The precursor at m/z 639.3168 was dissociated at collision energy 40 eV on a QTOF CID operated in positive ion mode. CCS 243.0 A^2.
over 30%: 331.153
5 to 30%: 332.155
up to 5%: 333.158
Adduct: [2M+Na]+
Formula: C18H20N4O
Fragments: 331.153 C18H20N4NaO+
